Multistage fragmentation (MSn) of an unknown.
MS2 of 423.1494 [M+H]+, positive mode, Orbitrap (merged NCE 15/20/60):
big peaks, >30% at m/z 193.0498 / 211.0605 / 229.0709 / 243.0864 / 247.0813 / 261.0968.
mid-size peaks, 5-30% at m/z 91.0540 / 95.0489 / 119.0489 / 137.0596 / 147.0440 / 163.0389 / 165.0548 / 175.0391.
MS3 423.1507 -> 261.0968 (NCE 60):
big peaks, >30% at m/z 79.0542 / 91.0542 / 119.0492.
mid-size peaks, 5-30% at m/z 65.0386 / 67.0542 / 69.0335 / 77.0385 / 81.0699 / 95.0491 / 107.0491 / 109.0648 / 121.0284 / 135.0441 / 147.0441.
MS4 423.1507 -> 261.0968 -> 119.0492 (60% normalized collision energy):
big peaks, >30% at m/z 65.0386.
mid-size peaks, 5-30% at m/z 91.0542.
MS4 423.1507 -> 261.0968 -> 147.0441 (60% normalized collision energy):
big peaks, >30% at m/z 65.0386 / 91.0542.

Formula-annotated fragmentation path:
C17H27O12+ -(C6H10O5)-> C11H17O7+ -(C3H10O6)-> C8H7O+
C17H27O12+ -(C6H10O5)-> C11H17O7+ -(C2H10O5)-> C9H7O2+
Candidate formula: C17H26O12
Annotation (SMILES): COC(=O)C1=COC(OC2OC(CO)C(O)C(O)C2O)C2C(CO)C(O)C(O)C12
